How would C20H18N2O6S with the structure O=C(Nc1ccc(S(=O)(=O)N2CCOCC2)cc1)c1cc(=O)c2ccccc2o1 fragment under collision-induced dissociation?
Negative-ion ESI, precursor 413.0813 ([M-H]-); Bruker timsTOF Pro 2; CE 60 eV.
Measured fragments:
77.0396,81 [C6H5-] 101.0394,174 [C8H5-] 117.0225,31 [C7H3NO-] 117.0345,26 [C8H5O-] 145.0297,999 [C9H5O2-]
CCS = 203.4
